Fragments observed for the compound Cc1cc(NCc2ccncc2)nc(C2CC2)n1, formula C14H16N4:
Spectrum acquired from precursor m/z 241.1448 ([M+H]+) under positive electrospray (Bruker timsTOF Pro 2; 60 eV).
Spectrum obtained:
mz;Relative;label
65.0389;50;
68.0497;11;
80.0500;8;C5H6N+
82.0527;7;
92.0501;100;C6H6N+
93.0575;46;C6H7N+
131.0616;11;C8H7N2+
148.0884;35;C8H10N3+
